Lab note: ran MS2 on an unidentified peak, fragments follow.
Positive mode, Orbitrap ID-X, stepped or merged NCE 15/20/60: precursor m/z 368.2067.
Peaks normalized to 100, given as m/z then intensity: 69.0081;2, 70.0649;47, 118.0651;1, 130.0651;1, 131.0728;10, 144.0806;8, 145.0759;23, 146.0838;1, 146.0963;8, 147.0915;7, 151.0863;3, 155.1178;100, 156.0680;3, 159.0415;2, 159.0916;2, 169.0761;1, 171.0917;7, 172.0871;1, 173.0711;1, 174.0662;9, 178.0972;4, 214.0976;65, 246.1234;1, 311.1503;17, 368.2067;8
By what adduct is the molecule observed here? [M+H]+. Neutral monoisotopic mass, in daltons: 367.2008. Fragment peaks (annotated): 311.1503 C17H19N4O2+; 214.0976 C12H12N3O+; 155.1178 C8H15N2O+; 145.0759 C9H9N2+; 70.0649 C4H8N+. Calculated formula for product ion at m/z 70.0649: C4H8N+. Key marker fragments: 70.0649 = pyrrolinium (proline/pyrrolidine immonium). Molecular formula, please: C20H25N5O2. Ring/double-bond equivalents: 11. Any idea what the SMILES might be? Cc1ccc(-n2nc(NC(=O)N3CCCC3C(=O)NC3CC3)cc2C)cc1.
